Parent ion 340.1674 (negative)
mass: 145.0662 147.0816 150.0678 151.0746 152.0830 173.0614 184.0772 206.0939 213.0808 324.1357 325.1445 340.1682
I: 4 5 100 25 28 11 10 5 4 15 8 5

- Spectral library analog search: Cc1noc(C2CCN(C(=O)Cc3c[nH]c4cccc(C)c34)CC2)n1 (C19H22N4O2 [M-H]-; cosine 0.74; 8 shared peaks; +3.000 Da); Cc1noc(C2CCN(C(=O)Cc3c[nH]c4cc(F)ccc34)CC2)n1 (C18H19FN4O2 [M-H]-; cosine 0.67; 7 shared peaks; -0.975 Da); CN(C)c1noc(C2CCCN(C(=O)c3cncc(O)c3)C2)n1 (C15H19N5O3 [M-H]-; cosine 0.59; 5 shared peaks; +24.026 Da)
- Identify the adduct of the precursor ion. [M-H]-
- Neutral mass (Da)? 341.1739
- Formula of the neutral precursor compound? C19H23N3O3
- Ion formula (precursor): C19H22N3O3-
- Structure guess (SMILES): Cc1noc(C2CCN(C(=O)C3CCCc4c(O)cccc43)CC2)n1
- Which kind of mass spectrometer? Bruker timsTOF Pro 2
- CE: 40 eV
- Collision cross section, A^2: 188.4
